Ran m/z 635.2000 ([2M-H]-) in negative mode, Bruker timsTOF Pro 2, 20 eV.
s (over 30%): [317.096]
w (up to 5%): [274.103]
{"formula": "C16H18N2O3S"}
